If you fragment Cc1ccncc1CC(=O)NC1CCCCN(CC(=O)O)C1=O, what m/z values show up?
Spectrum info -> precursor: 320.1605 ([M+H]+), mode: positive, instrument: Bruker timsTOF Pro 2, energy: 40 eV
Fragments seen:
peak(84.0810, 38); peak(96.0808, 11); peak(106.0655, 51); peak(114.0916, 8); peak(134.0606, 66); peak(142.0869, 100); peak(151.0871, 14); peak(152.0716, 13); peak(187.1080, 7)
Ion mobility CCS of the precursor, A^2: 170.8
